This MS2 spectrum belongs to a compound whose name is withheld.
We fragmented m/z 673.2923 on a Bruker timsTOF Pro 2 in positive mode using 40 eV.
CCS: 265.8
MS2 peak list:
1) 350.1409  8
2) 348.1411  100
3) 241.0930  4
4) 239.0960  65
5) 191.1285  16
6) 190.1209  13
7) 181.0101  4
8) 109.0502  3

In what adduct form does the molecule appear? [2M+Na]+
Neutral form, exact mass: 325.1512
Which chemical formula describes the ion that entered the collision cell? C34H48F2N2NaO4S2+
What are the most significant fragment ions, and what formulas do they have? 190.1209 C10H17NNaO+
What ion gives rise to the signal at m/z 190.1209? C10H17NNaO+
Empirical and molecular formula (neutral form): C17H24FNO2S
RDBE: 6
What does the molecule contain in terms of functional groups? amide, benzene ring, aryl fluoride
SMILES: CC(C(=O)NCC1CCCCC1)S(=O)Cc1ccccc1F
